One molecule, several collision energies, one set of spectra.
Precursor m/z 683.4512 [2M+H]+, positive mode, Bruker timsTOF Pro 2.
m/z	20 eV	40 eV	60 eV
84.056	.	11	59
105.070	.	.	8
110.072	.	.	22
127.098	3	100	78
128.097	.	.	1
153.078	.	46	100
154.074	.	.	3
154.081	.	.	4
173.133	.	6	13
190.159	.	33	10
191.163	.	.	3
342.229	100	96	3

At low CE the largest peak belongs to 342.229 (C19H28N5O+); by high CE, 153.078 (C6H9N4O+) is largest.
1. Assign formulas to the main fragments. 342.229 C19H28N5O+, 190.159 C13H20N+, 173.133 C13H17+, 153.078 C6H9N4O+, 127.098 C5H11N4+, 110.072 C5H8N3+, 84.056 C3H6N3+
2. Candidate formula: C19H27N5O
3. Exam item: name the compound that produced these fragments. 1-[1-(4-methyl-4H-1,2,4-triazol-3-yl)ethyl]-3-{[1-(3-methylphenyl)cyclopentyl]methyl}urea
4. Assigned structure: Cc1cccc(C2(CNC(=O)NC(C)c3nncn3C)CCCC2)c1
